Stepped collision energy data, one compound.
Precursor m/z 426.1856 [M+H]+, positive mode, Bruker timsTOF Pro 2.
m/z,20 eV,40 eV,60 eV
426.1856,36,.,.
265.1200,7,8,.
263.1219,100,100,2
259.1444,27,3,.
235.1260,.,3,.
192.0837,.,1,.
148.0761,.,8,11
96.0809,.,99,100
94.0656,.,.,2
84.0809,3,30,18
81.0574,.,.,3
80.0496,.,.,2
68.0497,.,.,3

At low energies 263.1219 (C14H19N2OS+) dominates the spectrum; 96.0809 (C6H10N+) does so at high energies.
1. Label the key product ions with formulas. 263.1219 C14H19N2OS+; 259.1444 C15H19N2O2+; 148.0761 C9H10NO+; 96.0809 C6H10N+; 84.0809 C5H10N+
2. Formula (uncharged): C23H27N3O3S
3. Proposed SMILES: CSc1cccc(NC(=O)CN2CCCCC2C(=O)Nc2ccc3c(c2)CCO3)c1
